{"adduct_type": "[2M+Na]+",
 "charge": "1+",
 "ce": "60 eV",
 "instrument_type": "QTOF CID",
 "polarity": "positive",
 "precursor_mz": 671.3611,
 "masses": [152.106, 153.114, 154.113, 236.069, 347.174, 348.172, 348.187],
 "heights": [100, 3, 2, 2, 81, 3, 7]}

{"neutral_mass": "324.1849", "formula": "C17H25FN2O3", "smiles": "COc1cc(C(C)NC(=O)N2CCCC2C(C)(C)O)ccc1F"}
